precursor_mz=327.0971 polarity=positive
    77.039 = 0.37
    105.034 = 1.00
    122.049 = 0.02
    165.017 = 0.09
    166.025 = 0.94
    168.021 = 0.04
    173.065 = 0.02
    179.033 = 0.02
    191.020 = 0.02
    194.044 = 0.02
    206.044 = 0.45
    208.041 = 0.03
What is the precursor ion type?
[M+H]+
Formulas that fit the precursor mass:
C18H15FN2OS (+2.8 ppm), C13H21F2O3PS (-5.8 ppm), C15H19O6P (-6.4 ppm), C16H19ClO5 (-7.0 ppm); 78 CHNOPSFCl formulas within 10 ppm
What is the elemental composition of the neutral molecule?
C18H15FN2OS
Identify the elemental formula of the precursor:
C18H16FN2OS+
Which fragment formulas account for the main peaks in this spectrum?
206.044 C11H9FNS+; 105.034 C7H5O+; 77.039 C6H5+
2D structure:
Cc1sc(CNC(=O)c2ccccc2)nc1-c1ccc(F)cc1
Instrument:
Bruker timsTOF Pro 2
Collision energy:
40 eV
Collision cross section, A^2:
177.8
